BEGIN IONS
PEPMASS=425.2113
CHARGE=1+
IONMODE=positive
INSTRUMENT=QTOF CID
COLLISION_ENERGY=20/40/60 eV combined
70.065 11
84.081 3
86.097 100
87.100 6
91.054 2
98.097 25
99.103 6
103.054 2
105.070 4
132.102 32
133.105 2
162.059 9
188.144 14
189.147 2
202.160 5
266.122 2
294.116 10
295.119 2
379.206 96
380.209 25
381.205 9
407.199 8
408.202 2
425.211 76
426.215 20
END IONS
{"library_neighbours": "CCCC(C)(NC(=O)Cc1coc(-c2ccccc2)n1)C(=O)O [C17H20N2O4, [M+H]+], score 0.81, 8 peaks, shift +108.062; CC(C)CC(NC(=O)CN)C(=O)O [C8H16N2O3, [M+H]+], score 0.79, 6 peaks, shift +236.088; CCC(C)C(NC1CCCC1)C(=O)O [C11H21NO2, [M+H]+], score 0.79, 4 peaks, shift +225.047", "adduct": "[M+H]+", "candidate_formulas": "C10H28F3N10O3P (+1.1 ppm), C21H32N2O5S (+2.0 ppm), C17H23F3N10 (-4.5 ppm), C18H30F2N2O7 (+4.5 ppm), C15H30F2N8S2 (+8.8 ppm); 126 CHNOPSFCl formulas within 10 ppm", "formula": "C21H32N2O5S", "neutral_losses": "CH2O2 (formic acid (or H2O + CO)) to 379.206", "rdbe": "7", "smiles": "CC(C)CC(NC(=O)CCc1ccc(S(=O)(=O)N2CCCCCC2)cc1)C(=O)O", "name": "2-{3-[4-(azepane-1-sulfonyl)phenyl]propanamido}-4-methylpentanoic acid"}
